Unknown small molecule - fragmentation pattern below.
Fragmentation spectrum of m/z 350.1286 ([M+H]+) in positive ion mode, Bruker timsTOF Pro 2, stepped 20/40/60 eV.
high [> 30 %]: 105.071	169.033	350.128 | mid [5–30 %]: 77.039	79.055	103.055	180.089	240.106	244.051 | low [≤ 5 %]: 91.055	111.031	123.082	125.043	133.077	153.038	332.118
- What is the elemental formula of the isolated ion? C15H20N5O3S+
- Assign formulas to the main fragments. 180.089 C7H10N5O+, 169.033 C8H9O2S+, 105.071 C8H9+, 103.055 C8H7+, 77.039 C6H5+
- What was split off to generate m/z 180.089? C8H10O2S
- Which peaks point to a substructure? 77.039 = phenyl
- What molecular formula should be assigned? C15H19N5O3S
- Sum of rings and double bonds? 9
- Elucidated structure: C1CCCN1C(=O)c1nn[nH]c1NS(=O)(=O)c1ccc(C)cc1C
- Chemical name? 2,4-dimethyl-N-[4-(pyrrolidine-1-carbonyl)-1H-1,2,3-triazol-5-yl]benzene-1-sulfonamide
